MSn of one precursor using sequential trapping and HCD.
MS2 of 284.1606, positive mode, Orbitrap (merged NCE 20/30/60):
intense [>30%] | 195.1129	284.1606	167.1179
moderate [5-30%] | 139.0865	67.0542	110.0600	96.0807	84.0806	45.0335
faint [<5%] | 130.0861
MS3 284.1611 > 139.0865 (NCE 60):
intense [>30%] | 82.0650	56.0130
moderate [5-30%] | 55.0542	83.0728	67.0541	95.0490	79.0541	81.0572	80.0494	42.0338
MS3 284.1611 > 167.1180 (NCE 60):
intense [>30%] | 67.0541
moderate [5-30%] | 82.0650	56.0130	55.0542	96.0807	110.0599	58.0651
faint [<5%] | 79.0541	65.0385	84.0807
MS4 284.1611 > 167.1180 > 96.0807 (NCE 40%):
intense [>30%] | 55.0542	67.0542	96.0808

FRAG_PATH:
C13H22N3O4+ -(C6H11NO3)-> C7H11N2O+
C13H22N3O4+ -(C4H7NO3)-> C9H15N2O+ -(C3H5NO)-> C6H10N+
1. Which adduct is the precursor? [M+H]+
2. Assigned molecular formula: C13H21N3O4
3. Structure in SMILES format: COCC(=O)NCCCN1C(=O)NC2(CCCC2)C1=O
